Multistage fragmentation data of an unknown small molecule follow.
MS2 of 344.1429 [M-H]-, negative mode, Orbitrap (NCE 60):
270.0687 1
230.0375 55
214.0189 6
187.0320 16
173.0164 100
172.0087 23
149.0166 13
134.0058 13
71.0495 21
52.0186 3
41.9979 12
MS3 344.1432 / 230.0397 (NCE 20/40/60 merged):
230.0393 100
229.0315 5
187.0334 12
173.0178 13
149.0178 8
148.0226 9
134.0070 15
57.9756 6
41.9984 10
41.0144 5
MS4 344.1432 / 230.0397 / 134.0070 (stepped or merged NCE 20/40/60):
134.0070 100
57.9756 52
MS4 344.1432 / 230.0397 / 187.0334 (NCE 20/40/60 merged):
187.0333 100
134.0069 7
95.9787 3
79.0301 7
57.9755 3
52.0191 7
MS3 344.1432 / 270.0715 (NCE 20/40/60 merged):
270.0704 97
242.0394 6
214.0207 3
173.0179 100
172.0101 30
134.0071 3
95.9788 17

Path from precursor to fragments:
C18H22N3O2S-, minus C7H14O gives C11H8N3OS-, minus C4H4N2O gives C7H4NS-
C18H22N3O2S-, minus C7H14O gives C11H8N3OS-, minus CHNO gives C10H7N2S-
C18H22N3O2S-, minus C4H10O gives C14H12N3OS-
formula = C18H23N3O2S
smiles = CCCCOCCCN1CC(=O)C(c2nc3ccccc3s2)=C1N
name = (Chimeric precursor selection)
